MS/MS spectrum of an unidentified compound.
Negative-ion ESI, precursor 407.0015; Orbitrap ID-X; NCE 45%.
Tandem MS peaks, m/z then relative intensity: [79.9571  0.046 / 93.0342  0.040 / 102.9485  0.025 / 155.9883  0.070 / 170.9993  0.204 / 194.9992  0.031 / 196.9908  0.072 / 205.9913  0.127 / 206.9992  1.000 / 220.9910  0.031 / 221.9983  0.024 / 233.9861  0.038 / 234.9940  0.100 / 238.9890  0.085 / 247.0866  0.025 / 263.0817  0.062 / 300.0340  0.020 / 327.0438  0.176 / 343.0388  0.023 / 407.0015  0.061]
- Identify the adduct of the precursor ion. [M-H]-
- Losses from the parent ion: O3S (sulfur trioxide) to 327.0438
- Class-specific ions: 79.9571 = SO3 radical anion
- Formula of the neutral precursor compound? C16H12N2O7S2
- Elucidated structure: c1cc(N=Nc2c(O)ccc3cc(S(=O)(=O)O)ccc23)ccc1S(=O)(=O)O
- Title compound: Food Yellow 3 free acid
